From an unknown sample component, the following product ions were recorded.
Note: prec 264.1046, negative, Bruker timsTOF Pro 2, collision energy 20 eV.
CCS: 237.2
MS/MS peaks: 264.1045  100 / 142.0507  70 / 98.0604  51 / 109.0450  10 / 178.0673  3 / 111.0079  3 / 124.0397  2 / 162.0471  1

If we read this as [M-H]-, the neutral should be 264.1046 + 1.0073 = 265.1119 Da.
Considering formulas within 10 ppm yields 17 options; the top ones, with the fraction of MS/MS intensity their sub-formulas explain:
C14H16FNO3 +1.7 ppm, 99%
C9H17ClFN5O +4.9 ppm, 99%
C8H17FN5O2P +5.6 ppm, 99%
C7H13F2N7O2 +7.5 ppm, 100%
C9H19N3O4S +8.5 ppm, 100%
Equally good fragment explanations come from C14H16FNO3 and C7H13F2N7O2. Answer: C14H16FNO3, with +1.7 ppm error and RDBE 7.
Interpreting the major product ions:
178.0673 C10H9FNO-, loss of C4H6O2
142.0507 C6H8NO3-, loss of C8H7F
109.0450 C7H6F-, loss of C7H9NO3
98.0604 C5H8NO-, loss of C9H7FO2
In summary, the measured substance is CN(CCc1ccc(F)cc1)C(=O)C1CC1C(=O)O, of composition C14H16FNO3.
